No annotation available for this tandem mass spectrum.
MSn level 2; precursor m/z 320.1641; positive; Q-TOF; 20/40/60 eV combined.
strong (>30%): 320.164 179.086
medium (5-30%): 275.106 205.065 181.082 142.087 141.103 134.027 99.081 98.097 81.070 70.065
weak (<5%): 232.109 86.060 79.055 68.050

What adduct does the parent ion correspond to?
[M+H]+
Proposed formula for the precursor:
C13H26N3O4S+
Precursor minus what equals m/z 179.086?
C7H11NO2
Which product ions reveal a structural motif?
70.065 = pyrrolinium (proline/pyrrolidine immonium)
Proposed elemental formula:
C13H25N3O4S
How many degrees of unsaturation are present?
3
Any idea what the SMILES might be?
CCNS(=O)(=O)C1CCN(C(=O)NCCC2CCOC2)C1
